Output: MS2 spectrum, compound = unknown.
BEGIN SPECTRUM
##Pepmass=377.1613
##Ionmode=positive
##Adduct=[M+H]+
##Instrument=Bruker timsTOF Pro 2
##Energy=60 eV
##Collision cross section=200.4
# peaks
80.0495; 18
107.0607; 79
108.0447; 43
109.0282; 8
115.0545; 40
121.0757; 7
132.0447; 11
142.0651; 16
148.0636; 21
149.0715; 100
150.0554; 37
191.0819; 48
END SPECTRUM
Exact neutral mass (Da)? 376.1535. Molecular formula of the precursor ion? C21H21N4O3+. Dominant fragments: 191.0819 C10H11N2O2+, 149.0715 C8H9N2O+, 148.0636 C8H8N2O+, 142.0651 C10H8N+, 132.0447 C8H6NO+. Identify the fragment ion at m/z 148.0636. C8H8N2O+. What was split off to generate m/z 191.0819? C11H10N2O. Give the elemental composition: C21H20N4O3. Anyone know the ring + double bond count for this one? 14. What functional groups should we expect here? amide; benzene ring; pyridine. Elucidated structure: CC(=O)Nc1cc(NC(C)=O)cc(C(=O)NCc2nccc3ccccc23)c1.
